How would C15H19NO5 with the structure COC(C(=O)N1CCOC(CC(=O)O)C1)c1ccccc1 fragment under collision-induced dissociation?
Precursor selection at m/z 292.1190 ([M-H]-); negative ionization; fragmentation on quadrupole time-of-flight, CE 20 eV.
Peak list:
[[121.0658, 36.0] [C8H9O-];[144.0665, 16.5] [C6H10NO3-];[149.0237, 2.6];[165.0558, 100.0];[193.0750, 5.2] [C10H11NO3-];[208.0971, 14.8] [C11H14NO3-];[233.1053, 15.6] [C13H15NO3-];[292.1201, 68.3] [C15H18NO5-]]
CCS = 170.5
